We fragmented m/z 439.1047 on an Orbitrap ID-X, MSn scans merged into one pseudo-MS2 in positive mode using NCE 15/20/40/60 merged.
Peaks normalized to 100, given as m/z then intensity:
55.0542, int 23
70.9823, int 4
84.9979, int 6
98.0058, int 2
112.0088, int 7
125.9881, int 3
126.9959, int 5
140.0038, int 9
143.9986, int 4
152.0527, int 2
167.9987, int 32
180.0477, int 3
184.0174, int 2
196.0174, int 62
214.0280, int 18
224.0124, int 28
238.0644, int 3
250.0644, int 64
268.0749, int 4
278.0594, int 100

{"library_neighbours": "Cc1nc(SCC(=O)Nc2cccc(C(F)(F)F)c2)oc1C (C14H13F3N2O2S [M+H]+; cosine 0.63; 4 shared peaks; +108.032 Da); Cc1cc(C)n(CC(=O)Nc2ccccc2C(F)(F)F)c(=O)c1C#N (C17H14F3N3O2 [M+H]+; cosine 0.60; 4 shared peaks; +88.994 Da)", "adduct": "[M+H]+", "formula": "C19H17F3N4O3S", "precursor_ion": "C19H18F3N4O3S+", "groups": "amide; lactam; thioether; benzene ring; trifluoromethyl", "smiles": "O=C(Cn1ncc2c(c1=O)N(CC1CC1)C(=O)CS2)Nc1ccccc1C(F)(F)F"}
